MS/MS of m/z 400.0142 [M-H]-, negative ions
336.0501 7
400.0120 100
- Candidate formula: C16H11ClF3N3O2S
- Compound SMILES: NS(=O)(=O)c1ccc(-n2nc(C(F)(F)F)cc2-c2ccc(Cl)cc2)cc1
- MS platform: Orbitrap ID-X
- Collision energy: NCE 20
